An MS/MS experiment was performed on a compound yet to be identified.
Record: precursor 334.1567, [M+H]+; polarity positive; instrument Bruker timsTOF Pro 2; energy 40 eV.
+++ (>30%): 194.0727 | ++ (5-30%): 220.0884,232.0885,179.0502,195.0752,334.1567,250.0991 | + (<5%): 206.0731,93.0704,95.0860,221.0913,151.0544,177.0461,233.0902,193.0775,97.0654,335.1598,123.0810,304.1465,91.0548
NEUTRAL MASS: 333.1489
PRECURSOR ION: C17H21FN3O3+
FRAGMENTS: 250.0991 C12H13FN3O2+, 232.0885 C12H11FN3O+, 220.0884 C11H11FN3O+, 206.0731 C10H9FN3O+, 194.0727 C9H9FN3O+
FORMULA: C17H20FN3O3
RDBE: 9
GROUPS: methoxy; aniline nitrogen; benzene ring; pyrimidine; aryl fluoride
SMILES: n1cnc(NC2CCOC3(CCOC3)C2)c2ccc(OC)c(F)c12
NAME: N-{2,6-dioxaspiro[4.5]decan-9-yl}-8-fluoro-7-methoxyquinazolin-4-amine
